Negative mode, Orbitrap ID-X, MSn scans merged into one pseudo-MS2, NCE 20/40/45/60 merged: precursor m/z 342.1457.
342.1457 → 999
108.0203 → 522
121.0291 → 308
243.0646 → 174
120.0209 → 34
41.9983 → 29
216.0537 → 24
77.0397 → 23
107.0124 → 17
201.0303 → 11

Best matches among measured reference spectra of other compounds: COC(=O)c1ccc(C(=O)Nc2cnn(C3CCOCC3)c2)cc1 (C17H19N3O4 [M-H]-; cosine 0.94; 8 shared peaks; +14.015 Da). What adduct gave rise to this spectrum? [M-H]-. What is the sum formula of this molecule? C18H21N3O4. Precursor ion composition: C18H20N3O4-. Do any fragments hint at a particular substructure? 41.9983 = cyanate. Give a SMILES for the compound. c1(C(=O)OC)ccc(C(=O)Nc2cnn(CC3CCCCO3)c2)cc1.
